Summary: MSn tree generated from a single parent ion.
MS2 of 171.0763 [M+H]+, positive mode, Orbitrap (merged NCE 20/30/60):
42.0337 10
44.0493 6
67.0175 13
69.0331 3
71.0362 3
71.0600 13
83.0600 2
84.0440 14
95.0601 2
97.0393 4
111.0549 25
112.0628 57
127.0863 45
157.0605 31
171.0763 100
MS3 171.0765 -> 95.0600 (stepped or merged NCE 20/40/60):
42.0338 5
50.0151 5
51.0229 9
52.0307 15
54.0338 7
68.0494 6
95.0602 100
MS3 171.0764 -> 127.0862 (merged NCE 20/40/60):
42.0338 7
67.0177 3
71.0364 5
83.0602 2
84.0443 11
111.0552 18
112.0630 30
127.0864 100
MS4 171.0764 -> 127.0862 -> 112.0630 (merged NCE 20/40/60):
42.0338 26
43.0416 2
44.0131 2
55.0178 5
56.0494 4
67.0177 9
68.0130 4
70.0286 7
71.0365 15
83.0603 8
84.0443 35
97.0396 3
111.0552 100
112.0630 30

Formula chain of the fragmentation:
C7H11N2O3+ -(C2H4O3)-> C5H7N2+
C7H11N2O3+ -(CO2)-> C6H11N2O+ -(CH3)-> C5H8N2O+
{"formula": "C7H10N2O3", "smiles": "COc1c(C(=O)O)c(C)nn1C"}
